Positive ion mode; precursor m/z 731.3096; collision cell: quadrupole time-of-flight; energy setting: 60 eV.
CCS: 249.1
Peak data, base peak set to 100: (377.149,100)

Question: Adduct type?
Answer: [2M+Na]+
Question: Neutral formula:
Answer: C18H19FN6O
Question: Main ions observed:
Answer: 377.149 C18H19FN6NaO+
